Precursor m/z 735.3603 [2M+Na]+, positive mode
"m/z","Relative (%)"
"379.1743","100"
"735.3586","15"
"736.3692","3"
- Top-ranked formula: C19H24N4O3
- Major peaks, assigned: 379.1743 C19H24N4NaO3+
- Which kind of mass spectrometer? Bruker timsTOF Pro 2
- CE: 20 eV
- CCS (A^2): 271.2
